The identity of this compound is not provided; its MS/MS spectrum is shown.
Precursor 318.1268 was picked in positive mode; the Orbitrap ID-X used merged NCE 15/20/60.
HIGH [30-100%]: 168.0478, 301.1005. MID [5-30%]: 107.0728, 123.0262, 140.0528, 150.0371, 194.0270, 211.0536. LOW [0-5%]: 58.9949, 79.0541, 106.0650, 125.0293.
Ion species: [M+H]+. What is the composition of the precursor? C16H20N3O2S+. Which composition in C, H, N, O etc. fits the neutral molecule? C16H19N3O2S. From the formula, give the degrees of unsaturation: 9. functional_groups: amide, urea, benzene ring, thiophene. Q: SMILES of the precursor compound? CCc1c(C)sc(NC(=O)Nc2ccc(C)cc2)c1C(N)=O.
